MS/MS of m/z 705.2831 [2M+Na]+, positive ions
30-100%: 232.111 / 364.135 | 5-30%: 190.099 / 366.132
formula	C17H24FNO3S
fragments	364.135 C17H24FNNaO3S+, 232.111 C12H16FNNaO+, 190.099 C10H14FNNa+
smiles	CC(C)(CNC(=O)CS(=O)(=O)C1CCCC1)c1cccc(F)c1
name	2-(cyclopentanesulfonyl)-N-[2-(3-fluorophenyl)-2-methylpropyl]acetamide
instrument	Bruker timsTOF Pro 2
collision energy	60 eV
ccs	259.3
